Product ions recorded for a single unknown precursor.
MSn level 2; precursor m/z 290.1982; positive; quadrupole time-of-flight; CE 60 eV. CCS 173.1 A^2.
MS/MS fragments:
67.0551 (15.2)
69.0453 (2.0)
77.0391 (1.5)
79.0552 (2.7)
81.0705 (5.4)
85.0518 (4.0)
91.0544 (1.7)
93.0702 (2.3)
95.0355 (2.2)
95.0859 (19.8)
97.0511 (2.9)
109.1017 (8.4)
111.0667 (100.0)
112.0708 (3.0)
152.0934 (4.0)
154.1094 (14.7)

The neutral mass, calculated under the [M+H]+ assumption, is 290.1982 - 1.0073 = 289.1909 Da.
Formula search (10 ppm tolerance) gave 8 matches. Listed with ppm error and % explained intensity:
C12H24FN5O2 -1.7 ppm, 93%
C15H23N5O +2.3 ppm, 98%
C13H28N3O2P -3.4 ppm, 97%
C14H28ClN3O -4.0 ppm, 94%
Since C15H23N5O explains more fragment intensity than any rival, it was chosen (+2.3 ppm, RDBE 7).
Consistent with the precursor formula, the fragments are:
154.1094 C6H12N5+, loss of C9H12O
152.0934 C6H10N5+, loss of C9H14O
111.0667 C4H7N4+, loss of C11H17NO
109.1017 C8H13+, loss of C7H11N5O
95.0859 C7H11+, loss of C8H13N5O
85.0518 C2H5N4+, loss of C13H19NO
81.0705 C6H9+, loss of C9H15N5O
67.0551 C5H7+, loss of C10H17N5O
The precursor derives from 2-{bicyclo[2.2.1]heptan-2-yl}-1-[4-(1H-1,2,4-triazol-3-yl)piperazin-1-yl]ethan-1-one (C15H23N5O), SMILES O=C(CC1CC2CCC1C2)N1CCN(c2nc[nH]n2)CC1.
